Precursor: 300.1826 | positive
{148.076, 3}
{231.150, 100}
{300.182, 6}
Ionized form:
[M+H]+
Candidate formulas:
C13H22FN5O2 (-1.4 ppm), C16H21N5O (+2.4 ppm), C15H26ClN3O (-3.7 ppm), C16H29NS2 (+3.9 ppm); 16 CHNOPSFCl formulas within 10 ppm
Deduce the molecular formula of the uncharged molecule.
C16H21N5O
Annotation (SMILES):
CNC(=O)c1ccc(CN2CCCCC2c2nc[nH]n2)cc1
Which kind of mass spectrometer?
Bruker timsTOF Pro 2
Which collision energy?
20 eV
Collision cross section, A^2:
176.4
